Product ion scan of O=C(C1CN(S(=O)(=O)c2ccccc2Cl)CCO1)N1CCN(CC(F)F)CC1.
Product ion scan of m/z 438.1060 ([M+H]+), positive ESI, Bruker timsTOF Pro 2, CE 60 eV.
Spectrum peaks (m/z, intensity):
(84.046,100) <C4H6NO+>; (108.063,36) <C4H8F2N+>; (111.000,73); (120.063,28) <C5H8F2N+>; (139.007,14); (149.089,14) <C6H11F2N2+>; (151.105,66) <C6H13F2N2+>; (158.967,30)
Collision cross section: 185.7
